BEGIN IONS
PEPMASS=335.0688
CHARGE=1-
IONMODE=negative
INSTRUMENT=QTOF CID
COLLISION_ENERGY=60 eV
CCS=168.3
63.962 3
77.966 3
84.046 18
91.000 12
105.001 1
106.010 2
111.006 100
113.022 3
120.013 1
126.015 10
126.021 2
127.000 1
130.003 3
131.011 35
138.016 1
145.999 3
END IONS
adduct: [M-H]-
neutral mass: 336.0755
precursor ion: C13H14F3N2O3S-
fragments: 131.011 C6H2F3-, 91.000 C6F-, 84.046 C4H6NO-
formula: C13H15F3N2O3S
smiles: CC(CN1CCCC1=O)NS(=O)(=O)c1cc(F)c(F)cc1F
name: 2,4,5-trifluoro-N-[1-(2-oxopyrrolidin-1-yl)propan-2-yl]benzene-1-sulfonamide
